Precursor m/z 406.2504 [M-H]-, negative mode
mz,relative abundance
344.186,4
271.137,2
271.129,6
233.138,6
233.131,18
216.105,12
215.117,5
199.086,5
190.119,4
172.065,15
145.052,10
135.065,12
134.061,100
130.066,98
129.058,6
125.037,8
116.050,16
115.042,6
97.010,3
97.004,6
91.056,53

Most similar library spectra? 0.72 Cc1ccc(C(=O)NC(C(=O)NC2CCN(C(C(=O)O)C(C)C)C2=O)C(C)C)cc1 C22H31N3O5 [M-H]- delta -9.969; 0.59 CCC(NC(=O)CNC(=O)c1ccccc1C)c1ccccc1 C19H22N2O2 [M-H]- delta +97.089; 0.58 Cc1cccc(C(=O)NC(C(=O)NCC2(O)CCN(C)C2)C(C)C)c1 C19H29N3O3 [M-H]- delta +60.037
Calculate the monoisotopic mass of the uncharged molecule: 407.2573
Which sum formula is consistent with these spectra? C25H33N3O2
Product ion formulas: 172.065 C10H8N2O-, 134.061 C8H8NO-, 130.066 C9H8N-, 116.050 C8H6N-, 91.056 C7H7-
Neutral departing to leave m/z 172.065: C15H24NO
Note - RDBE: 11
Structure, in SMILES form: Cc1cccc(C(=O)NC(C(=O)NCc2ccccc2CN2CCCC2)C(C)C)c1
MS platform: Bruker timsTOF Pro 2
CE: 60 eV
CCS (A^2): 204.7
